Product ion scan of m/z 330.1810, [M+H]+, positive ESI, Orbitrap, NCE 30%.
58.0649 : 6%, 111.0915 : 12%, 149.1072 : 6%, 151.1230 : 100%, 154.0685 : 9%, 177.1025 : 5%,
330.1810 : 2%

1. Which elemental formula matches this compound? C18H23N3O3
2. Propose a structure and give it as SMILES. CCC(NC(=O)Cc1cccc(C(=O)O)c1)c1c(C)nn(C)c1C
